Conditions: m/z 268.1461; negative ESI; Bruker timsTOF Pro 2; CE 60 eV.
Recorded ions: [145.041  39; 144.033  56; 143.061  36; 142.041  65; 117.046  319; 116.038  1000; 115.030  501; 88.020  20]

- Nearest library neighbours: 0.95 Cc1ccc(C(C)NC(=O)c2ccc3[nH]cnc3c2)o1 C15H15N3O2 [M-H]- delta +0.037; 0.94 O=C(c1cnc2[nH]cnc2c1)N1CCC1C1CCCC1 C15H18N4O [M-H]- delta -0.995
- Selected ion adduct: [M-H]-
- Possible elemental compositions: C16H19N3O (+2.1 ppm), C8H23N5O3S (+4.5 ppm), C11H19F4N3 (+6.9 ppm), C11H25FNO3P (-8.3 ppm); 11 CHNOPSFCl formulas within 10 ppm
- From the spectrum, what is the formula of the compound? C16H19N3O
- Structural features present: amide; pyridine
- Chemical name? N-cyclopentyl-N-(prop-2-en-1-yl)-1H-pyrrolo[2,3-b]pyridine-3-carboxamide
- Enter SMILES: C=CCN(C(=O)c1c[nH]c2ncccc12)C1CCCC1
